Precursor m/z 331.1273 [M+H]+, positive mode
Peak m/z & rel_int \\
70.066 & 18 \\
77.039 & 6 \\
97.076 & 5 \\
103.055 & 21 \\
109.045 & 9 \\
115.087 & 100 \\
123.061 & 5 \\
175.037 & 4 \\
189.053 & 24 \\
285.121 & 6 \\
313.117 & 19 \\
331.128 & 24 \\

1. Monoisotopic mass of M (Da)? 330.1191
2. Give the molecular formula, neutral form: C15H17F3N2O3
3. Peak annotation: 189.053 C9H8F3O+; 115.087 C5H11N2O+; 103.055 C8H7+
4. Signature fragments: 77.039 = phenyl
5. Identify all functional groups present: amide, lactam, benzene ring, trifluoromethyl
6. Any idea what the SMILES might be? O=C(CCc1ccccc1OC(F)(F)F)NC1CCCNC1=O
7. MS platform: Bruker timsTOF Pro 2
8. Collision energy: 20/40/60 eV combined
9. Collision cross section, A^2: 166.1
